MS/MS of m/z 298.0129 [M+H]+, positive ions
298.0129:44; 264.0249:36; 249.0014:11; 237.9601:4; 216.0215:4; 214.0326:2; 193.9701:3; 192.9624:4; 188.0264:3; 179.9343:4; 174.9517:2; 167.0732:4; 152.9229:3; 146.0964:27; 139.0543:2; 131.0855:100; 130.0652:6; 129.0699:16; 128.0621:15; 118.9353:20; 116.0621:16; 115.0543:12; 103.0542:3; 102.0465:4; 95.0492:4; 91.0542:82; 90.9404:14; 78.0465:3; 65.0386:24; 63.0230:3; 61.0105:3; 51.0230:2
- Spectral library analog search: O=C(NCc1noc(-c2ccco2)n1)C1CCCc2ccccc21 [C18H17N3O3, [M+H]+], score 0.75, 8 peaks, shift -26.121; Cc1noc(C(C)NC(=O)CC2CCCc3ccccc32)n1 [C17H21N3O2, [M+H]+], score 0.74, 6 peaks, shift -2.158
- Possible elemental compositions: C10H7N3O6S (+0.2 ppm), C8H9F2N3O3S2 (+1.0 ppm), C7H11ClF3NO4S (+2.3 ppm), C13H12ClNOS2 (+2.5 ppm); 29 CHNOPSFCl formulas within 5 ppm
- Give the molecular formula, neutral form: C13H12ClNOS2
- Anything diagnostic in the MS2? 91.0542 = benzyl/tropylium
- Tentative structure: CC1c2ccccc2CCN1c1ssc(=O)c1Cl
- Instrument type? Orbitrap ID-X, MSn scans merged into one pseudo-MS2
- Collision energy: merged NCE 20/30/40/60
